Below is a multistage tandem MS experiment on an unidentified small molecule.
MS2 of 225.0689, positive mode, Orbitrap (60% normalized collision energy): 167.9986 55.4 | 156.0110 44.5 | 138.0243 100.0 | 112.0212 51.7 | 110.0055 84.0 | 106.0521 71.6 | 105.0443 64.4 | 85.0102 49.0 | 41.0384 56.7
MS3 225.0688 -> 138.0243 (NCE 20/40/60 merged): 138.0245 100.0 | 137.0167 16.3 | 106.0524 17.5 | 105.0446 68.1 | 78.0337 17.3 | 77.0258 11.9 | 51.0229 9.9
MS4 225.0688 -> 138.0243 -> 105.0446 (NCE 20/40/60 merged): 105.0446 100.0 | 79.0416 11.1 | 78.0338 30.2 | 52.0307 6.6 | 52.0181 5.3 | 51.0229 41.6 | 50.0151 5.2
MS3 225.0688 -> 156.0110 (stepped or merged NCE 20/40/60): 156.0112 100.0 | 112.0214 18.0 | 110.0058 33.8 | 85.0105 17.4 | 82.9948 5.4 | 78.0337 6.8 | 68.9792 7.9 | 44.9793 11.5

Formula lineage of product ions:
C10H13N2O2S+ -(C4H7O2)-> C6H6N2S+ -(HS)-> C6H5N2+
{"adduct": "[M+H]+", "formula": "C10H12N2O2S", "smiles": "CC(C)c1nn(C)c2sc(C(=O)O)cc12"}
